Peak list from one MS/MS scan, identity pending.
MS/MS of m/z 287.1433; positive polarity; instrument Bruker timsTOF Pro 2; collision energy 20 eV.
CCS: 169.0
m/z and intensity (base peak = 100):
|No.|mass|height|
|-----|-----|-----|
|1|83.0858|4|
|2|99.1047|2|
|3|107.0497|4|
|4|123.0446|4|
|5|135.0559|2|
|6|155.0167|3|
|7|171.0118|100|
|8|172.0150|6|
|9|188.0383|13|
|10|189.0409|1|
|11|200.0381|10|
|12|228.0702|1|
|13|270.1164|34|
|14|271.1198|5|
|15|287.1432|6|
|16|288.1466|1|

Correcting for [M+H]+, the parent compound comes out at 287.1433 - 1.0073 = 286.1360 Da.
27 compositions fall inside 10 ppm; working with C13H22N2O3S (+3.2 ppm; RDBE 4).
Explaining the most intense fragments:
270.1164 C13H20NO3S+, loss of ammonia (H3N)
200.0381 C8H10NO3S+, loss of C5H13N
188.0383 C7H10NO3S+, loss of C6H13N
171.0118 C7H7O3S+, loss of C6H16N2
83.0858 C6H11+, loss of C7H12N2O3S
Portions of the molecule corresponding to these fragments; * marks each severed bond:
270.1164 *C(CC)(CC)CNS(=O)(=O)c1ccc(OC)cc1
200.0381 *CNS(=O)(=O)c1ccc(OC)cc1
188.0383 *NS(=O)(=O)c1ccc(OC)cc1
171.0118 *S(=O)(=O)c1ccc(OC)cc1
The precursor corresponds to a C13H22N2O3S species with structure CCC(N)(CC)CNS(=O)(=O)c1ccc(OC)cc1.
